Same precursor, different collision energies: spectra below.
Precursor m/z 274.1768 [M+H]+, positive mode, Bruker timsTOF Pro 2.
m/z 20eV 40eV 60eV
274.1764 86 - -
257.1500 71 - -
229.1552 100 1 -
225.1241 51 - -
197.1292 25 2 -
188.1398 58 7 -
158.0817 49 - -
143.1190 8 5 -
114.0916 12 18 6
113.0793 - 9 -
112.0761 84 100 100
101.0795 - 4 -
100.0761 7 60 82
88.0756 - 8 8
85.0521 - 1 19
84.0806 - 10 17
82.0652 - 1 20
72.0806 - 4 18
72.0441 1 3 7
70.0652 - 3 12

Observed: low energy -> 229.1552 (C11H21N2O3+) base peak; high energy -> 112.0761 (C6H10NO+) base peak.
formula: C12H23N3O4
smiles: COCCC(=O)N(CC(N)=O)CC1CN(C)CCO1
